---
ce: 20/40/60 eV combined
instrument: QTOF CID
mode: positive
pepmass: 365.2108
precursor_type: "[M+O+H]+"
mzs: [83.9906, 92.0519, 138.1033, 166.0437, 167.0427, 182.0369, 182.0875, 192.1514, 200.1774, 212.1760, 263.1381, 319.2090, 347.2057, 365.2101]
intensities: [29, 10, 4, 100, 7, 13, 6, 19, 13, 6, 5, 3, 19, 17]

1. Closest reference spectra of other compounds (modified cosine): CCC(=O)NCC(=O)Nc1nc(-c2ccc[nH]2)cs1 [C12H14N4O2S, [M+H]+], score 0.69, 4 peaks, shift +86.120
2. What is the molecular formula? C17H28N6S
3. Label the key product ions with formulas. 347.2057 C17H27N6S+; 166.0437 C7H8N3S+
4. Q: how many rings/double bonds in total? 7
5. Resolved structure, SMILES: Cc1nn2c(CNC3CCC(N4CCNCC4)CC3)c(C)nc2s1
